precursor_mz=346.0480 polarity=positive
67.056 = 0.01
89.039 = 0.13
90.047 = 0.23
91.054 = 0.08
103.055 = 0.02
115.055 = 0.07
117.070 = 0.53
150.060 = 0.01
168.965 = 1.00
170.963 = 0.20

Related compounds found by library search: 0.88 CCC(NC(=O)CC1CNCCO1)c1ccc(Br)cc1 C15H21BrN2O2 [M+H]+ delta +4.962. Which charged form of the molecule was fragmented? [M+H]+. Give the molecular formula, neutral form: C14H20BrNO2S. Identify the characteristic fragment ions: 91.054 = benzyl/tropylium. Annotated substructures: sulfone; secondary amine; benzene ring; aryl bromide. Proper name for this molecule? 2-({[1-(4-bromophenyl)propan-2-yl]amino}methyl)-1lambda6-thiolane-1,1-dione. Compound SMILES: c1cc(Br)ccc1CC(C)NCC1CCCS1(=O)=O. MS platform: Bruker timsTOF Pro 2. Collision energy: 60 eV. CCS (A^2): 171.2.
